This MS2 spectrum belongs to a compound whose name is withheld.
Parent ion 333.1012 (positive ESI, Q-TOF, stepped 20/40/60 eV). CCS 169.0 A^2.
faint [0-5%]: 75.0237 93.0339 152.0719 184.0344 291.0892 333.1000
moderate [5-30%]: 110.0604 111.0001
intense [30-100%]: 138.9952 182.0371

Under [M+H]+, neutral M equals 333.1012 - 1.0073 = 332.0939 Da.
Taking C17H17ClN2O3 from the 79 candidates at 10 ppm (+3.5 ppm error, RDBE 10).
Can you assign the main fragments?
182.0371 C9H9ClNO+, loss of C8H9NO2
138.9952 C7H4ClO+, loss of C10H14N2O2
111.0001 C6H4Cl+, loss of C11H14N2O3
110.0604 C6H8NO+, loss of C11H10ClNO2
Confirmed: N(C(C)=O)c1cccc(OCCNC(=O)c2cccc(Cl)c2)c1 (C17H17ClN2O3).
